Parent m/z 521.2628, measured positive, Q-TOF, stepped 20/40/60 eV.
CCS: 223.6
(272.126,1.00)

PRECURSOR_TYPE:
[2M+Na]+
Which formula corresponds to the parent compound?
C14H19NO3
Assigned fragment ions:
272.126 C14H19NNaO3+
